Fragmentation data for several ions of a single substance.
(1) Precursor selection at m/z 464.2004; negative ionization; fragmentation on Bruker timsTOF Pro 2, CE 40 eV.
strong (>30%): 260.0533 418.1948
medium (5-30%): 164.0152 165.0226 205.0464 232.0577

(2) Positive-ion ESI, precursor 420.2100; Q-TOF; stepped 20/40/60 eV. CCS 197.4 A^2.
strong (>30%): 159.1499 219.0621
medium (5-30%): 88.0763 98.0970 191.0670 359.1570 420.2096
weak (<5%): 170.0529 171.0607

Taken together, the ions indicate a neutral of 419.2022 from 464.2004 as [M+HCOO]-, 419.2027 from 420.2100 as [M+H]+.
Identify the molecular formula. C22H27F2N3O3. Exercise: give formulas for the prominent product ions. from the [M+HCOO]- precursor, 418.1948 C22H26F2N3O3-, 260.0533 C14H8F2NO2-, 232.0577 C13H8F2NO-, 164.0152 C8H3FNO2-. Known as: N-{[3-fluoro-4-(2-fluorophenoxy)phenyl]methyl}-4-(2-hydroxyethyl)-3,3-dimethylpiperazine-1-carboxamide. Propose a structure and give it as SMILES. CC1(C)CN(C(=O)NCc2ccc(Oc3ccccc3F)c(F)c2)CCN1CCO.
